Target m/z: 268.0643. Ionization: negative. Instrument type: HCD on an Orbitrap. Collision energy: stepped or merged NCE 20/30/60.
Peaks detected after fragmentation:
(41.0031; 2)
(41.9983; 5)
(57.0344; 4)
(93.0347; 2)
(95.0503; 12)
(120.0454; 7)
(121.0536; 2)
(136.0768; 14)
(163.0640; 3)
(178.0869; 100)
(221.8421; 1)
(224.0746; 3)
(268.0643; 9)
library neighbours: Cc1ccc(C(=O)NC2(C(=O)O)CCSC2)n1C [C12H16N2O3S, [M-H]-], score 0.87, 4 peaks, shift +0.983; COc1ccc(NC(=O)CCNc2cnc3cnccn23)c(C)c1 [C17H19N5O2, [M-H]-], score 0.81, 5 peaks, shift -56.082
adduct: [M-H]-
formula: C12H15NO4S
precursor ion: C12H14NO4S-
fragments: 224.0746 C11H14NO2S-, 178.0869 C10H12NO2-, 136.0768 C8H10NO-, 120.0454 C7H6NO-, 95.0503 C6H7O-, 57.0344 C3H5O-, 41.9983 CNO-
groups: carboxylic acid; amide; thioether; furan
smiles: Cc1oc(C)cc1C(=O)NC1(C(=O)O)CCSC1
